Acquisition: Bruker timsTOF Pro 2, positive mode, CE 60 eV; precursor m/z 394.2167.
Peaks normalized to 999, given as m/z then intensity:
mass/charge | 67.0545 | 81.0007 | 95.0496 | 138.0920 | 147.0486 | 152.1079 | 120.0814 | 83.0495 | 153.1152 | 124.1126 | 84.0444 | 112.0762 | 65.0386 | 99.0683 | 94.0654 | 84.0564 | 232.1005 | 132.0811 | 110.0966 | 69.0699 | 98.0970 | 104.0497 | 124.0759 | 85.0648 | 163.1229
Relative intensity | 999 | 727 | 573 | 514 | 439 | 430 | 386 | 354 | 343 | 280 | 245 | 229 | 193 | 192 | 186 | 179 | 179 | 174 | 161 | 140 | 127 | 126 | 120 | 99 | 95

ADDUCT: [M+H]+
NEUTRAL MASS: 393.2086
PRECURSOR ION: C20H32N3O3S+
FORMULA: C20H31N3O3S
RDBE: 7
GROUPS: amide; tertiary amine; aniline nitrogen; benzene ring; piperazine
SMILES: c1ccc(N2CCN(C(C)CNC(=O)CC3(CS(C)(=O)=O)CC3)CC2)cc1
